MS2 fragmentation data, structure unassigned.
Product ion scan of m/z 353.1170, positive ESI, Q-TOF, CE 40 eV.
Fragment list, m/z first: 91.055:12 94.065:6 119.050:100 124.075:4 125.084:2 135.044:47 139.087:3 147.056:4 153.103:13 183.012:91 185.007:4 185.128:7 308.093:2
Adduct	[M+H]+
Fragments	183.012 C8H7O3S+, 135.044 C8H7O2+, 119.050 C8H7O+
Formula	C16H20N2O5S
Smiles	NC(=O)C12CCOCC1CN(S(=O)(=O)c1ccc3c(c1)CCO3)C2
